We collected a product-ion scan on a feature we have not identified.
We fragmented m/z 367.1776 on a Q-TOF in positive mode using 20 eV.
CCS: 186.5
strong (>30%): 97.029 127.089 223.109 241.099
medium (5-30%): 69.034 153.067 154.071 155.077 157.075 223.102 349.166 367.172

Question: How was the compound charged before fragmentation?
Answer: [M+H]+
Question: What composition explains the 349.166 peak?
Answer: C20H21N4O2+
Question: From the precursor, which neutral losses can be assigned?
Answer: H2O (water) to 349.166
Question: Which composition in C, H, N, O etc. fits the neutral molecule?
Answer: C20H22N4O3
Question: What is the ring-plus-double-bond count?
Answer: 12
Question: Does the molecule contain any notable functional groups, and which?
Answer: amide; benzene ring; pyrazole
Question: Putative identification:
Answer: (2S,3S)-N-methyl-N-[(5-methyl-1,2-oxazol-3-yl)methyl]-2-(1-phenyl-1H-pyrazol-4-yl)oxolane-3-carboxamide
Question: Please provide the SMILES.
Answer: Cc1cc(CN(C)C(=O)C2CCOC2c2cnn(-c3ccccc3)c2)no1
